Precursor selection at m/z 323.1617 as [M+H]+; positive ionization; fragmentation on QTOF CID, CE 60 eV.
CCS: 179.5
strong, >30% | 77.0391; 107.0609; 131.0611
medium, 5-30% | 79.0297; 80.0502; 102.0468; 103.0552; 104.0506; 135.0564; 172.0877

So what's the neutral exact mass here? 322.1542. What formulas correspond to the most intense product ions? 172.0877 C10H10N3+; 135.0564 C7H7N2O+; 107.0609 C6H7N2+; 104.0506 C7H6N+; 79.0297 C4H3N2+; 77.0391 C6H5+. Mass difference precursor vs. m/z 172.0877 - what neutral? C7H9N3O. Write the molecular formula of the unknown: C17H18N6O. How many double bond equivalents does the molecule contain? 12. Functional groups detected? amide, benzene ring, pyrimidine. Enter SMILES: Cc1nc(C(NC(=O)CCc2ccncn2)c2ccccc2)n[nH]1.
